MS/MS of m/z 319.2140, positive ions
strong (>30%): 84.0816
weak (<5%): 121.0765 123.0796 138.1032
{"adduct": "[M+H]+", "formula": "C17H26N4O2", "fragments": "138.1032 C7H12N3+, 84.0816 C5H10N+", "smiles": "CCCC(=O)N1CCCCC1C(=O)Nc1cccc(N(C)C)n1", "name": "1-butanoyl-N-[6-(dimethylamino)pyridin-2-yl]piperidine-2-carboxamide", "instrument": "Bruker timsTOF Pro 2", "collision_energy": "60 eV"}
